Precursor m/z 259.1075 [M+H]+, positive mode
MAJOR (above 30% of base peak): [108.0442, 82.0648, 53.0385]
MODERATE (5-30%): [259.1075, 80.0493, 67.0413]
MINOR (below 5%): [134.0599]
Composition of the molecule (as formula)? C14H14N2O3
Parent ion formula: C14H15N2O3+
Fragment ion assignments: 134.0599 C8H8NO+; 108.0442 C6H6NO+; 82.0648 C5H8N+; 80.0493 C5H6N+; 67.0413 C4H5N+
Identify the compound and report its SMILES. Cc1cc(NC(=O)c2cccn2C)ccc1C(=O)O
Instrument: Orbitrap ID-X, MSn scans merged into one pseudo-MS2
Which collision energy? stepped or merged NCE 20/30/40/60
